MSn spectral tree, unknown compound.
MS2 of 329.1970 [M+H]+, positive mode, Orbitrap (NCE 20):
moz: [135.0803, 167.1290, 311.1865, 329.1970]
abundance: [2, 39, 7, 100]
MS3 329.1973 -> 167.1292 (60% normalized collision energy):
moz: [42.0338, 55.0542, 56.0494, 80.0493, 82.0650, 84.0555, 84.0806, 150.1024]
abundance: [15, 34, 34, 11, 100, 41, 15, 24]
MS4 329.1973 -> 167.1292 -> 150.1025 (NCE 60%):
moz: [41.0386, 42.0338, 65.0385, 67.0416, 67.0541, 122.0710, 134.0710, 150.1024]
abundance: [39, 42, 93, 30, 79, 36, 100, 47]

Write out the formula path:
C18H25N4O2+ -(C10H10O2)-> C8H15N4+ -(H3N)-> C8H12N3+
What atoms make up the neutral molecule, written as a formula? C18H24N4O2. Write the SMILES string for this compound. CCOc1ccc(CC(=O)N2CCC(c3nncn3C)CC2)cc1. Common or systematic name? 2-(4-ETHOXYPHENYL)-1-[4-(4-METHYL-4H-1,2,4-TRIAZOL-3-YL)PIPERIDIN-1-YL]ETHAN-1-ONE.
